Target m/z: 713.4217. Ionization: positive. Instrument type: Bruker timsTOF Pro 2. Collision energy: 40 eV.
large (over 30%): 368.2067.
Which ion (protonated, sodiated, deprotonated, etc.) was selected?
[2M+Na]+
Give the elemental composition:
C18H27N5O2
